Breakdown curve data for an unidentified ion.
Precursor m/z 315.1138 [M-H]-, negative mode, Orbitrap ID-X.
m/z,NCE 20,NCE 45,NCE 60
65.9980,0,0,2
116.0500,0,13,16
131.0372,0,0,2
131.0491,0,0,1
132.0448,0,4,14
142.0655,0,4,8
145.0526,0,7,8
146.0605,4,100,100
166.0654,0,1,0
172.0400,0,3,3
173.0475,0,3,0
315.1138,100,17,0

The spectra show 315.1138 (C20H15N2O2-) as the strongest signal at low energy, with 146.0605 (C9H8NO-) taking its place at high energy.
{"fragments": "146.0605 C9H8NO-; 132.0448 C8H6NO-; 116.0500 C8H6N-", "formula": "C20H16N2O2", "smiles": "Cc1ccc2onc(CC(=O)Nc3ccc4ccccc4c3)c2c1"}
